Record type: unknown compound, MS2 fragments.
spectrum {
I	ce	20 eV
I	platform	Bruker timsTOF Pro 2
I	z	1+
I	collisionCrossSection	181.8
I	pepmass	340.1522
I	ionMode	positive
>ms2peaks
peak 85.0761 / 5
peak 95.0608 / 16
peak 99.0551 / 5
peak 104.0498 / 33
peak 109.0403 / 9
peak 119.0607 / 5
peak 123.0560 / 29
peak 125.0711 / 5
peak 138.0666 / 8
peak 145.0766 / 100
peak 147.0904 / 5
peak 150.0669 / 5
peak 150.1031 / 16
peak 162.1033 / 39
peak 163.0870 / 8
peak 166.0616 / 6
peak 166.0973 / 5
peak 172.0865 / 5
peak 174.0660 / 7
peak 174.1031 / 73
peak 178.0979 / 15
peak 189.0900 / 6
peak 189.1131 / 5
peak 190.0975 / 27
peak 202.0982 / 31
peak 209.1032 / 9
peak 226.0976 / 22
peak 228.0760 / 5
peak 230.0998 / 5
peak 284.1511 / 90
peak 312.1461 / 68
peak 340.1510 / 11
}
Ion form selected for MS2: [M+H]+
Which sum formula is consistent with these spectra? C16H17N7O2
Proposed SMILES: c1cccc(-c2nnn(C(C)C(=O)NCc3nc(C4CC4)no3)n2)c1
